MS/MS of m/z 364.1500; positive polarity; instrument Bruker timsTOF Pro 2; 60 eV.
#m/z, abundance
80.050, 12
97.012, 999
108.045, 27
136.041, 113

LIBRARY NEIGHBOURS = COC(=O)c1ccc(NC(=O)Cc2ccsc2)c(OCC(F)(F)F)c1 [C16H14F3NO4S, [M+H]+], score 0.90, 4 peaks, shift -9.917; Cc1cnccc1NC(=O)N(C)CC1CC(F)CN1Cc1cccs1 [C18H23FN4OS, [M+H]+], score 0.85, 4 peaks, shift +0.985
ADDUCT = [M+H]+
NEUTRAL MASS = 363.1417
FORMULA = C18H22FN3O2S
RDBE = 9
SMILES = Cc1ccc(C(=O)N(C)CC2CC(F)CN2Cc2cccs2)c(=O)[nH]1
